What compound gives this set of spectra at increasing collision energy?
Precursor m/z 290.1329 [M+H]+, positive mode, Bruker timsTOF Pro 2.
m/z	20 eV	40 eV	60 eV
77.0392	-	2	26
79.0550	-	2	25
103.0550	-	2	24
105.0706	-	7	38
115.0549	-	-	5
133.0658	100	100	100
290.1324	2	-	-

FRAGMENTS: 133.0658 C9H9O+, 105.0706 C8H9+, 103.0550 C8H7+, 79.0550 C6H7+, 77.0392 C6H5+
FORMULA: C15H19N3OS
SMILES: c1(CNc2nnc(CC(C)C)s2)ccc2c(c1)CCO2
